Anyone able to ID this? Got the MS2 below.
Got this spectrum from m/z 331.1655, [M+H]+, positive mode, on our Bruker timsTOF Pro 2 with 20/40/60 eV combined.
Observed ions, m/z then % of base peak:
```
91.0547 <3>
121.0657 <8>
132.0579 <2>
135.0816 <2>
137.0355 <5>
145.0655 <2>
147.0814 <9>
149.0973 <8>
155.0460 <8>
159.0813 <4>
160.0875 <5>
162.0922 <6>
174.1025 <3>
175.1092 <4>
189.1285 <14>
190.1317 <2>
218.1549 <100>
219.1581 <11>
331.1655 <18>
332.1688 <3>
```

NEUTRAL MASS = 330.1580
PRECURSOR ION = C18H23N2O4+
FRAGMENTS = 218.1549 C14H20NO+; 189.1285 C13H17O+; 147.0814 C10H11O+
DIAGNOSTIC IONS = 91.0547 = benzyl/tropylium
FORMULA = C18H22N2O4
RDBE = 9
GROUPS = carboxylic acid; methoxy; tertiary amine; benzene ring; pyrrolidine
SMILES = COc1cccc(C2CCN(Cc3nc(C(=O)O)co3)C2(C)C)c1
